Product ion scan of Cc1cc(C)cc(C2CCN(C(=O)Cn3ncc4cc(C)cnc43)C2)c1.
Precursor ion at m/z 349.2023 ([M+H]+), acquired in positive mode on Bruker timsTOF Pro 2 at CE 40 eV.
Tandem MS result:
92.050|3; 118.066|3; 119.061|4; 119.086|4; 144.094|3; 146.072|100; 159.117|9; 176.144|2; 188.144|8; 349.203|3.
